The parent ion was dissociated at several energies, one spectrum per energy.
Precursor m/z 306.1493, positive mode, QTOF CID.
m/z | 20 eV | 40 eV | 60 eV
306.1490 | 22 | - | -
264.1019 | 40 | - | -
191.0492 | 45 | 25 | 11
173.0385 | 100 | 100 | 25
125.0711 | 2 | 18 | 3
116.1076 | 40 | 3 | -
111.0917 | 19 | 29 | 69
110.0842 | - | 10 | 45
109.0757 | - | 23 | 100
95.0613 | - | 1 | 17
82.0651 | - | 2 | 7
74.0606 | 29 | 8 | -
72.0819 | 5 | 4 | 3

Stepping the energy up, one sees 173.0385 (C6H9N2O2S+) lose its lead to 109.0757 (C6H9N2+).
Adduct: [M+H]+
Fragments: 264.1019 C9H18N3O4S+, 173.0385 C6H9N2O2S+, 116.1076 C6H14NO+, 111.0917 C6H11N2+, 110.0842 C6H10N2+, 109.0757 C6H9N2+, 95.0613 C5H7N2+, 74.0606 C3H8NO+
Formula: C12H23N3O4S
Smiles: Cc1nn(C)c(C)c1S(=O)(=O)N(CC(O)CO)C(C)C
